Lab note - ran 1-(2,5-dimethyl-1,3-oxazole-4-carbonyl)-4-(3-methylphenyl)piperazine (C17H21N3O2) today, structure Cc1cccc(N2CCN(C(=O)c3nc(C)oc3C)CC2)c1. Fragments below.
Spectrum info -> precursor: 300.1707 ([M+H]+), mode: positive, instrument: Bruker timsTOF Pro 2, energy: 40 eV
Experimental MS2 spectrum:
Major (over 30%) | 124.0400
Moderate (5 to 30%) | 82.0293,123.0562,257.1291,167.0826,193.0983
Minor (up to 5%) | 134.0974,96.0451,119.0736
Collision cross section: 177.4
